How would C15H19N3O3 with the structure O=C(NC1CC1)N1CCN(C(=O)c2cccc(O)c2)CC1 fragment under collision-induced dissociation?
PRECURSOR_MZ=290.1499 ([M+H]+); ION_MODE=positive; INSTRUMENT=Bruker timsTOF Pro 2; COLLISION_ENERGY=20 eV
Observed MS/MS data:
# Ion m/z,relative abundance,assignment
121.029,1.00,C7H5O2+
207.114,0.37,C11H15N2O2+
233.093,0.17,C12H13N2O3+
93.035,0.02,C6H5O+
